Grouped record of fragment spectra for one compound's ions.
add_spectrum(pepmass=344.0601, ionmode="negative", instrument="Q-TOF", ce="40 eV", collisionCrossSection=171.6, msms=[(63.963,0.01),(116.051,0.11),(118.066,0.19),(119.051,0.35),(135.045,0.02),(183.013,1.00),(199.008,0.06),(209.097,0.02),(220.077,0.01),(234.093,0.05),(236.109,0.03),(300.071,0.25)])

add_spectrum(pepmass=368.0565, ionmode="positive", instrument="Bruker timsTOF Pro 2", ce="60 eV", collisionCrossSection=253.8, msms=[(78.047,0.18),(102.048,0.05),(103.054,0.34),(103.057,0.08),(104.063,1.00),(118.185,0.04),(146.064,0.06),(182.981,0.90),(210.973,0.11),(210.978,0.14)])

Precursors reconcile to 345.0674 from 344.0601 as [M-H]-; 345.0673 from 368.0565 as [M+Na]+.
Q: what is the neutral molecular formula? C17H15NO5S. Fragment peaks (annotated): from the [M+Na]+ precursor, 104.063 C8H8+; 103.054 C8H7+; 102.048 C8H6+; 78.047 C6H6+. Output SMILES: O=C(O)c1cccc2c1N(S(=O)(=O)c1ccc3c(c1)CCO3)CC2.
